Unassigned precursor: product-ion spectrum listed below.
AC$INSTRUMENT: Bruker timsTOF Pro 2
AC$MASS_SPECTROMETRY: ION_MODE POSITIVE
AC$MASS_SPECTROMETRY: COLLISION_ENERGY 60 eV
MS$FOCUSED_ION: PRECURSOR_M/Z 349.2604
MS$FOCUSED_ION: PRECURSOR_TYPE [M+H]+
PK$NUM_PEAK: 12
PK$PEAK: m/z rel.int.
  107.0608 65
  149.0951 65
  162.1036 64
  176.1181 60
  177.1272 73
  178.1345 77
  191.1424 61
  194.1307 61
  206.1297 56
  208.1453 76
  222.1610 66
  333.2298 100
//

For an [M+H]+ ion, the uncharged species has mass 349.2604 - 1.0073 = 348.2531 Da.
Q: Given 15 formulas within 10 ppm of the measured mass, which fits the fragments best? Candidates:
C19H32N4O2 +1.7 ppm, 100%
C14H33ClN8 +4.2 ppm, 44%
C15H28N10 +9.4 ppm, 64%
The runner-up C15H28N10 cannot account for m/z 194.1307, which C19H32N4O2 explains as C10H16N3O+.
C19H32N4O2 was retained as the molecular formula: +1.7 ppm, RDBE 6, best fragment agreement.
Consistent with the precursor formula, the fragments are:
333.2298 C18H29N4O2+, loss of CH4
222.1610 C12H20N3O+, loss of C7H13NO
208.1453 C11H18N3O+, loss of C8H15NO
178.1345 C10H16N3+, loss of C9H17NO2
107.0608 C6H7N2+, loss of C13H26N2O2
So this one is 2-tert-butyl-4-(methoxymethyl)-6-{4-[(oxolan-3-yl)methyl]piperazin-1-yl}pyrimidine, C19H32N4O2, with SMILES COCc1cc(N2CCN(CC3CCOC3)CC2)nc(C(C)(C)C)n1.
